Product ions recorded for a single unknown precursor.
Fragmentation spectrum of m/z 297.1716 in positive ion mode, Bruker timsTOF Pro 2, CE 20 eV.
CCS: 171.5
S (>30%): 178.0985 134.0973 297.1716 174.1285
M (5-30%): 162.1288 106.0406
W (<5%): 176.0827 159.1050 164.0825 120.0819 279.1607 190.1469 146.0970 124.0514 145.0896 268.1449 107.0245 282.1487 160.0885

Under [M+H]+, neutral M equals 297.1716 - 1.0073 = 296.1643 Da.
Elemental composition C17H20N4O (+2.1 ppm, RDBE 10), picked from 20 formulas within 10 ppm.
Identify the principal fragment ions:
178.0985 C9H12N3O+, loss of C8H9N
176.0827 C9H10N3O+, loss of C8H11N
174.1285 C12H16N+, loss of C5H5N3O
162.1288 C11H16N+, loss of C6H5N3O
134.0973 C9H12N+, loss of C8H9N3O
106.0406 C5H4N3+, loss of C12H17NO
Pieces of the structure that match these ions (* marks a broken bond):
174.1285 *Cc1ccccc1N(C)CC(*)CC
162.1288 *c1ccccc1N(C)CC(*)CC
134.0973 *Cc1ccccc1N(C)C*
All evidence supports C17H20N4O with the connectivity CCC1CN(C)c2ccccc2CN1C(=O)c1cnccn1.
